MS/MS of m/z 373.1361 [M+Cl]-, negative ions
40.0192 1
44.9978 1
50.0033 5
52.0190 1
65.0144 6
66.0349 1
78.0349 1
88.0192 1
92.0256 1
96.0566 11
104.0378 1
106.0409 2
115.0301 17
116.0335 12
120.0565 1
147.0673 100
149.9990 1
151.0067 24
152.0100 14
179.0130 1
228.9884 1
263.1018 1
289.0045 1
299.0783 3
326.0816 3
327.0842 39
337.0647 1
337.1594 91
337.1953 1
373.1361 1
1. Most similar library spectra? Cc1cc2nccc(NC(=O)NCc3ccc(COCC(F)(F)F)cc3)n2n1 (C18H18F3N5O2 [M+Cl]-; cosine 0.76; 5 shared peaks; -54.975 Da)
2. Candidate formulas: C15H20F2N6O (+0.1 ppm), C17H24ClFN4 (-1.9 ppm), C18H19FN6 (+3.5 ppm), C11H27N6O2PS (+3.9 ppm), C15H31O4PS (-4.0 ppm); 23 CHNOPSFCl formulas within 5 ppm
3. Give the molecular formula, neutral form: C15H20F2N6O
4. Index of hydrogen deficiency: 8
5. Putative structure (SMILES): Cc1cc2nccc(NC(=O)NC3CCN(CC(F)F)CC3)n2n1
6. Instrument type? Orbitrap ID-X, MSn scans merged into one pseudo-MS2
7. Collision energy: stepped or merged NCE 15/20/40/60
